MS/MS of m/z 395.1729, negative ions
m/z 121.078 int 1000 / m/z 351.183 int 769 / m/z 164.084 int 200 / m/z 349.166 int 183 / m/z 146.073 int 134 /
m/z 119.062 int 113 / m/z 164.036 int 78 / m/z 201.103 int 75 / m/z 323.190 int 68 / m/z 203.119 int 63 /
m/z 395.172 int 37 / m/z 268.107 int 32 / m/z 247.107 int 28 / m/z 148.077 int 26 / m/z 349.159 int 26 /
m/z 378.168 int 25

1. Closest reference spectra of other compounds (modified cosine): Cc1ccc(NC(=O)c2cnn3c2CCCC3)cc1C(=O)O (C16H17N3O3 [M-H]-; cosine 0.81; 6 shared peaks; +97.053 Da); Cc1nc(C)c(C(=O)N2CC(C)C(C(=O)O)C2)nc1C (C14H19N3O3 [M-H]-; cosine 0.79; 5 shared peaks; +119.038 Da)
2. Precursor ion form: [M-H]-
3. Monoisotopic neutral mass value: 396.1798
4. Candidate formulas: C21H24N4O4 (+1.1 ppm), C11H25FN10O3S (-3.6 ppm), C11H22F6N8O (-4.8 ppm), C12H29N8O3PS (-4.8 ppm), C19H34Cl2O4 (-8.2 ppm); 97 CHNOPSFCl formulas within 10 ppm
5. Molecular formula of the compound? C21H24N4O4
6. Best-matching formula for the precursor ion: C21H23N4O4-
7. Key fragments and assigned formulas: 351.183 C20H23N4O2-, 164.084 C8H10N3O-, 121.078 C7H9N2-
8. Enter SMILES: [nH]1nc(C(=O)Nc2cccc(C(=O)N3CCCCC3C(=O)O)c2)c2c1CCCC2
9. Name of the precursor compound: 1-[3-(4,5,6,7-tetrahydro-1H-indazole-3-amido)benzoyl]piperidine-2-carboxylic acid
10. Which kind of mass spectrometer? Bruker timsTOF Pro 2
11. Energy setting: 40 eV
12. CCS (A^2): 209.3
